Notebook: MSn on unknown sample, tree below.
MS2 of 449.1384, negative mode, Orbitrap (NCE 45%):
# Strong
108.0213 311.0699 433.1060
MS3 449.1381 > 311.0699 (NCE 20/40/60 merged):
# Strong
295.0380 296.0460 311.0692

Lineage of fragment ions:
C24H22ClN4O3- -(C8H10O2)-> C16H12ClN4O-
Adduct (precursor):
[M-H]-
Which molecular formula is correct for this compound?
C24H23ClN4O3
Annotated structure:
COc1cc(OC)cc(C(=O)Nc2ccc(Cl)c(-c3nc4ccc(N(C)C)cc4[nH]3)c2)c1
Common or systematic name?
HhAntag
